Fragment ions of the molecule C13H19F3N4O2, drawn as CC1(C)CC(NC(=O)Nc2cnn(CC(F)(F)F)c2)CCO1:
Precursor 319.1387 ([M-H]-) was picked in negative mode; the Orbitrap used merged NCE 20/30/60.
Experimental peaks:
> 67.030 69
> 68.995 30
> 76.019 67
> 81.033 256
> 94.041 87
> 97.020 212
> 124.031 46
> 144.038 683
> 164.044 999
> 188.028 34
> 319.138 734
